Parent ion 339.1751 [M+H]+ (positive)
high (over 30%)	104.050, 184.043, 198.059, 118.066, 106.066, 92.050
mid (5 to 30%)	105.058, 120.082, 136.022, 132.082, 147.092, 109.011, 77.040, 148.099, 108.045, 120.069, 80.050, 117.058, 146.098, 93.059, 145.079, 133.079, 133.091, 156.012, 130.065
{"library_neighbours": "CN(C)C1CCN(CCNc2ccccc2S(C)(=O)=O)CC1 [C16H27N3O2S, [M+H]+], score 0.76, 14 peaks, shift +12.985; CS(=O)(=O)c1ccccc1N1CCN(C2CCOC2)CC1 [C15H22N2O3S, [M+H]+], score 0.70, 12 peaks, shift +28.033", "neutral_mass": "338.1664", "candidate_formulas": "C16H29Cl2FN2 (-4.0 ppm), C17H26N2O3S (+4.2 ppm), C19H27ClO3 (+8.7 ppm), C17H29ClF2S (+9.4 ppm); 41 CHNOPSFCl formulas within 10 ppm", "formula": "C17H26N2O3S", "smiles": "CC(C)(C)C(=O)N1CCCN(c2ccccc2S(C)(=O)=O)CC1", "instrument": "Bruker timsTOF Pro 2", "collision_energy": "60 eV", "ccs": "173.6"}
